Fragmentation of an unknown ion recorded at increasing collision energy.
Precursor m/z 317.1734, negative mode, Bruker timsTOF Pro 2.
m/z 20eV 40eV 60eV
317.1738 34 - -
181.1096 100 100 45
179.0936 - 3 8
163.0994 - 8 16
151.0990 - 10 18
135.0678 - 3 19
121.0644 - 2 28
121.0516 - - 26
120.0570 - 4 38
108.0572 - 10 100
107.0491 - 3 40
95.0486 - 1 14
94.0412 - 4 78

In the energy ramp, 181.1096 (C8H13N4O-) starts as the base peak and 108.0572 (C5H6N3-) ends as it.
Q: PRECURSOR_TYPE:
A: [M-H]-
Q: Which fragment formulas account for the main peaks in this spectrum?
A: 181.1096 C8H13N4O-; 163.0994 C8H11N4-; 151.0990 C7H11N4-; 135.0678 C6H7N4-; 120.0570 C6H6N3-; 108.0572 C5H6N3-; 95.0486 C6H7O-; 94.0412 C4H4N3-
Q: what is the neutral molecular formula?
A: C15H22N6O2
Q: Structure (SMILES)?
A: Cc1cc(C)n(CC(=O)N(C)CC2OCCC2c2ncn[nH]2)n1
